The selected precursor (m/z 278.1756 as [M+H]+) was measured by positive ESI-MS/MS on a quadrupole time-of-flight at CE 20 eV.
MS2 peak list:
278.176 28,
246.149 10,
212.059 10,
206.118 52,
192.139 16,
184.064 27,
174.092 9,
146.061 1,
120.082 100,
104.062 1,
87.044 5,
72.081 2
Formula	C16H23NO3
Smiles	COCCC(=O)N1CC(c2ccccc2)OCC1(C)C
Name	1-(5,5-dimethyl-2-phenylmorpholin-4-yl)-3-methoxypropan-1-one
